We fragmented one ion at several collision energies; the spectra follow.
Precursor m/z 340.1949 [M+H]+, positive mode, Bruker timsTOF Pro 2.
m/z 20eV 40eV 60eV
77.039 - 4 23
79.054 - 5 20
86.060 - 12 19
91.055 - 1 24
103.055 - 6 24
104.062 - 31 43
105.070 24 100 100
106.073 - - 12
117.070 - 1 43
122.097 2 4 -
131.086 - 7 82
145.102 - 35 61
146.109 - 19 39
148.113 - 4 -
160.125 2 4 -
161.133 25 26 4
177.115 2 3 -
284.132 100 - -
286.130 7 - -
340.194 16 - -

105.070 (C8H9+) becomes the base peak at high energy, while 284.132 (C14H22NO3S+) holds that role at low energy.
{"fragments": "284.132 C14H22NO3S+; 161.133 C12H17+; 146.109 C11H14+; 145.102 C11H13+; 131.086 C10H11+; 117.070 C9H9+; 105.070 C8H9+; 104.062 C8H8+", "formula": "C18H29NO3S", "smiles": "CCCS(=O)(=O)C(C)C(=O)NCCc1ccc(C(C)(C)C)cc1"}
